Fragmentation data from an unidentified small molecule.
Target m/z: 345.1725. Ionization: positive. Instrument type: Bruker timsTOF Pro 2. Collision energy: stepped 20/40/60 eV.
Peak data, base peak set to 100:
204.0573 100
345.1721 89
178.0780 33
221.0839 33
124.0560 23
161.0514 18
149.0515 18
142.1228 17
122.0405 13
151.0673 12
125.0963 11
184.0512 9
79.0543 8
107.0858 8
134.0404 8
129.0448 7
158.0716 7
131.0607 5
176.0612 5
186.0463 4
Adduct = [M+H]+
Formula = C18H21FN4O2
Smiles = c1(F)ccccc1-n1cc(NC(=O)NC2CCCC3OCCC23)cn1
